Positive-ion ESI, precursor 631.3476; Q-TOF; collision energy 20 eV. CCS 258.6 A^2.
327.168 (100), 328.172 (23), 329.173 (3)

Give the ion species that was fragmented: [2M+Na]+. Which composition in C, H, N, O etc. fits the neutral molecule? C17H24N2O3. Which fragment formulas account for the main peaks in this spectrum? 327.168 C17H24N2NaO3+.
